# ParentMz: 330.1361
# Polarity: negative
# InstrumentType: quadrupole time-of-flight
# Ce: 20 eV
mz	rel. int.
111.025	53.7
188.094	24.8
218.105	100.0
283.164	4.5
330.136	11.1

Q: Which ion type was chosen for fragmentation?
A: [M-H]-
Q: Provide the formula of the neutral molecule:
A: C16H18FN5O2
Q: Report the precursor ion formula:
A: C16H17FN5O2-
Q: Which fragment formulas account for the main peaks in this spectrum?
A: 218.105 C10H12N5O-, 188.094 C9H10N5-, 111.025 C6H4FO-
Q: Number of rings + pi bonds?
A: 10
Q: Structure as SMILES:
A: CCc1cc(NCC(O)COc2cccc(F)c2)n2ncnc2n1
